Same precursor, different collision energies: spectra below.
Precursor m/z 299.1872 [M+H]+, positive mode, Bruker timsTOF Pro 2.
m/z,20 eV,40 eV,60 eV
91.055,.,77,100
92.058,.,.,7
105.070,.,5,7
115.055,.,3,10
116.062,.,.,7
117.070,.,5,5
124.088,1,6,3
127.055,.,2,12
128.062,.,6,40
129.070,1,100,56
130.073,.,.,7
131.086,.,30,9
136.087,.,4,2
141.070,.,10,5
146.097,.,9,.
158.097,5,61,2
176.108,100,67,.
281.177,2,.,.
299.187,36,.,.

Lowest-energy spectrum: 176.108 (C11H14NO+) on top. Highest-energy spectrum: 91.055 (C7H7+) on top.
Formula	C17H22N4O
Smiles	OC1CC(c2ccccc2)N(Cc2nnc3n2CCCC3)C1
